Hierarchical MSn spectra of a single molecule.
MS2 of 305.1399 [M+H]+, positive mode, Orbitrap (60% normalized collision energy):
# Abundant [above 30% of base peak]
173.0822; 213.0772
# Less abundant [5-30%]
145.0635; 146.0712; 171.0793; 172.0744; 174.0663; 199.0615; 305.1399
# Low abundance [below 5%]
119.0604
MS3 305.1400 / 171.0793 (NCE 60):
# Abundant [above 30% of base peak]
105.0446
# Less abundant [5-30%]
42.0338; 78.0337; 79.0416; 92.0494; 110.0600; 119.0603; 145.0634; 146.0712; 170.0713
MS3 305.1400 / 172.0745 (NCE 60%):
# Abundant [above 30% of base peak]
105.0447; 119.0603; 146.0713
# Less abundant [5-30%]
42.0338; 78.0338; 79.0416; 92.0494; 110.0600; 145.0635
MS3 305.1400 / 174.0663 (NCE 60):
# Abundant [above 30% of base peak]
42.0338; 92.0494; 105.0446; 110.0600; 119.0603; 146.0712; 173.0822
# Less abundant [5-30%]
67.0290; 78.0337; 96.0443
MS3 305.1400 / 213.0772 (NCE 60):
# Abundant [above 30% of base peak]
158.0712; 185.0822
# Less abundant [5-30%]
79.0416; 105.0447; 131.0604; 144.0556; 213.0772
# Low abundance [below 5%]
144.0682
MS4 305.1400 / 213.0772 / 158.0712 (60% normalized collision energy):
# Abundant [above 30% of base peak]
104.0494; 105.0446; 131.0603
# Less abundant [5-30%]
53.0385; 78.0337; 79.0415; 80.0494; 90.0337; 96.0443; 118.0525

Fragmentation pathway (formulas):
C18H17N4O+, minus C9H9O gives C9H8N4+
C18H17N4O+, minus C7H8 gives C11H9N4O+, minus C2HNO gives C9H8N3+
1. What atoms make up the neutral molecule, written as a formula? C18H16N4O
2. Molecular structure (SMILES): O=C(CCc1ccccc1)Nc1cnc(-c2cccnc2)nc1
3. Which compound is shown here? 3-PHENYL-N-[2-(PYRIDIN-3-YL)PYRIMIDIN-5-YL]PROPANAMIDE
